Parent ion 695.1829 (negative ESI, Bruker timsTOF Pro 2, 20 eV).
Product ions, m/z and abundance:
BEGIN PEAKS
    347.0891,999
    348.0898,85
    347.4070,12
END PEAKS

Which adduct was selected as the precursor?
[2M-H]-
Q: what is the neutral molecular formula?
C14H18F2N2O4S
Best-matching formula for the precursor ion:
C28H35F4N4O8S2-
